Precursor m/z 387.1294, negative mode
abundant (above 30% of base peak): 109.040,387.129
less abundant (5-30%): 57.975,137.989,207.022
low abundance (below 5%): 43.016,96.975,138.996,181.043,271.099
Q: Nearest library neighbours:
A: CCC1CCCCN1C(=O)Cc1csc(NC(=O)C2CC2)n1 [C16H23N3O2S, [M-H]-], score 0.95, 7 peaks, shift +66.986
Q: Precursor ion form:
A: [M-H]-
Q: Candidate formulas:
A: C11H22F6N4O2S (-0.2 ppm), C19H21FN4O2S (-0.6 ppm), C20H25N2O2PS (-2.0 ppm), C16H19F3N4O4 (+2.2 ppm), C10H20F3N8O3P (+4.8 ppm); 63 CHNOPSFCl formulas within 5 ppm
Q: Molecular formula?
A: C19H21FN4O2S
Q: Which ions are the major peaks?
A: 207.022 C9H7N2O2S-, 137.989 C5H2N2OS-, 109.040 C5H5N2O-
Q: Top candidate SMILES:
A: O=C(Nc1nc(CC(=O)N2CCN(c3ccc(F)cc3)CC2)cs1)C1CC1
Q: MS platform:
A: Orbitrap ID-X
Q: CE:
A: merged NCE 20/60
